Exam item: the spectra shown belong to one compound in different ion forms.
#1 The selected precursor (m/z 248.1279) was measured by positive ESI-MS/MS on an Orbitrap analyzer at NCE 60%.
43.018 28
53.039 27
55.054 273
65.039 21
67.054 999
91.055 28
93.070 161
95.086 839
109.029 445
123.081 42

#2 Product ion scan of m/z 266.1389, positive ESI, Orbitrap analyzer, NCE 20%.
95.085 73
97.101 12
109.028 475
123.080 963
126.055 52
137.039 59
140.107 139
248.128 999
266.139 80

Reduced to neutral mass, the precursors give 265.1312 from 248.1279 as [M+H-H2O]+; 265.1316 from 266.1389 as [M+H]+.
- So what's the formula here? C14H19NO4
- For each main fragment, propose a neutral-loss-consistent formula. from the [M+H]+ precursor, 248.128 C14H18NO3+, 140.107 C8H14NO+, 123.080 C8H11O+, 109.028 C6H5O2+, 95.085 C7H11+
- Structure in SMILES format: Cc1occc1C(=O)NC1CCCCCC1C(=O)O
